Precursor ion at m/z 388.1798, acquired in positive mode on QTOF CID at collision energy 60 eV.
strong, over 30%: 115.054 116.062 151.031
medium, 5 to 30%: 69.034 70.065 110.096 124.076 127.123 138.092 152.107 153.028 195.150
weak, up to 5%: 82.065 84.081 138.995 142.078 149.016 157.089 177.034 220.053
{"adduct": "[M+H]+", "neutral_mass": "387.1714", "precursor_ion": "C21H27ClN3O2+", "fragments": "195.150 C11H19N2O+, 152.107 C9H14NO+, 138.092 C8H12NO+, 127.123 C7H15N2+, 124.076 C7H10NO+, 110.096 C7H12N+, 70.065 C4H8N+, 69.034 C4H5O+", "diagnostic_ions": "84.081 = tetrahydropyridinium (piperidine type)", "formula": "C21H26ClN3O2", "rdbe": "10", "groups": "amide, tertiary amine, benzene ring, piperidine, aryl chloride", "smiles": "Cc1nc(C(C)N2CCC(NC(=O)C3CC3)CC2)oc1-c1ccc(Cl)cc1"}
